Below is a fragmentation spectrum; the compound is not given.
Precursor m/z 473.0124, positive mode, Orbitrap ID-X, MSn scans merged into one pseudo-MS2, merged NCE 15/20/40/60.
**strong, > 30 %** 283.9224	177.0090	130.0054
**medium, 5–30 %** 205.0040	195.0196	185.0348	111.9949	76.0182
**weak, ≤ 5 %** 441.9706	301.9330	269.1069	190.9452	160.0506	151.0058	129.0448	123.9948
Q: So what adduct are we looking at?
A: [M+H]+
Q: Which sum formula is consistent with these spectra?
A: C19H14BrClN6O2
Q: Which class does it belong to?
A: Benzenoids > Benzene and substituted derivatives > Anilides
Q: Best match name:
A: Cyantraniliprole
Q: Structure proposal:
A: N(C(=O)c1cc(Br)nn1-c1ncccc1Cl)c1c(C)cc(C#N)cc1C(=O)NC
